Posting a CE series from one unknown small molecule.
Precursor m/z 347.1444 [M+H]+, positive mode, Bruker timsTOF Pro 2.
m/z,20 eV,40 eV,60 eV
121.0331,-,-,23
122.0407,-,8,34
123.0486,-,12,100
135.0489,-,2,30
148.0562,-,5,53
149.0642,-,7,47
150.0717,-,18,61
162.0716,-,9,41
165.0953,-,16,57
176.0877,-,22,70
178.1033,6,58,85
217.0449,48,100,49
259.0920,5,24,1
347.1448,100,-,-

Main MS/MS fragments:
259.0920 C11H16FN2O2S+, 217.0449 C8H10FN2O2S+, 178.1033 C11H13FN+, 176.0877 C11H11FN+, 162.0716 C10H9FN+, 150.0717 C9H9FN+, 148.0562 C9H7FN+, 122.0407 C7H5FN+
Proposed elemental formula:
C15H23FN2O4S
Exam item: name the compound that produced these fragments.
3-fluoro-4-[6-(methoxymethyl)-2,2-dimethylmorpholin-4-yl]-N-methylbenzene-1-sulfonamide
Putative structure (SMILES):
CNS(=O)(=O)c1ccc(N2CC(COC)OC(C)(C)C2)c(F)c1
